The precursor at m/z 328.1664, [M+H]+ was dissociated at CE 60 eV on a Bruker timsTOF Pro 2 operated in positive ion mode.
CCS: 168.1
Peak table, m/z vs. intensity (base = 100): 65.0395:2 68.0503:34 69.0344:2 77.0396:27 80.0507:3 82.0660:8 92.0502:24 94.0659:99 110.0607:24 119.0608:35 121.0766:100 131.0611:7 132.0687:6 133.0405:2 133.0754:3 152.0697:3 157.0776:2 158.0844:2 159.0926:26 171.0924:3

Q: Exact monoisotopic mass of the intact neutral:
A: 327.1583
Q: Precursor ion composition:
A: C18H22N3O3+
Q: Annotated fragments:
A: 121.0766 C7H9N2+; 119.0608 C7H7N2+; 94.0659 C6H8N+; 77.0396 C6H5+; 68.0503 C4H6N+
Q: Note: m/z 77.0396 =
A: C6H5+
Q: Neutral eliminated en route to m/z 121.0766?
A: C11H13NO3
Q: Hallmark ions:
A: 77.0396 = phenyl
Q: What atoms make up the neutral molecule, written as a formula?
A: C18H21N3O3
Q: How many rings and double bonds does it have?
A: 10
Q: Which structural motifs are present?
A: amide, lactam, benzene ring
Q: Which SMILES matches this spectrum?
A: Cc1noc(C)c1CCC(=O)N1CC(C)C(=O)Nc2ccccc21
